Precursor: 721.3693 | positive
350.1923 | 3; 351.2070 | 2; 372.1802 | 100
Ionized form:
[2M+Na]+
What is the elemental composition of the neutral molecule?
C20H23N5O
Fragmentation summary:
372.1802 C20H23N5NaO+
MS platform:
Bruker timsTOF Pro 2
CE:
20 eV
Collision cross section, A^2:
277.5
